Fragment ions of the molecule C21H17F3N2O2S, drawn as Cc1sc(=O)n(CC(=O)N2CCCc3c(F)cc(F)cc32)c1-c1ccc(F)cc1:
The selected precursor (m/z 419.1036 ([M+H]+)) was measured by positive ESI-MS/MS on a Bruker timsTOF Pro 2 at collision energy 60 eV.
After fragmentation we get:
**ABUNDANT [>30%]** 194.044
**LESS ABUNDANT [5-30%]** 123.061,133.045,134.053,147.027,152.010,165.017,166.025,167.033,196.041
**LOW ABUNDANCE [<5%]** 109.045,121.045,162.072
